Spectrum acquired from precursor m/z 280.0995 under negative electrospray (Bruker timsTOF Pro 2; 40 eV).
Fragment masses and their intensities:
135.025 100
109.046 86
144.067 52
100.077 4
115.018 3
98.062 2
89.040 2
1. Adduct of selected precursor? [M-H]-
2. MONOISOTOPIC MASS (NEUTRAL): 281.1063
3. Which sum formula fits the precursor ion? C14H15FNO4-
4. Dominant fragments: 144.067 C6H10NO3-; 135.025 C8H4FO-; 109.046 C7H6F-; 100.077 C5H10NO-
5. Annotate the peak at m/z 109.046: C7H6F-
6. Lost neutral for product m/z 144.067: C8H5FO
7. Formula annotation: C14H16FNO4
8. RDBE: 7
9. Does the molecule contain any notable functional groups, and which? carboxylic acid, amide, benzene ring, morpholine, aryl fluoride
10. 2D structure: O=C(O)CC1CN(C(=O)Cc2cccc(F)c2)CCO1
11. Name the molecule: 2-{4-[2-(3-fluorophenyl)acetyl]morpholin-2-yl}acetic acid
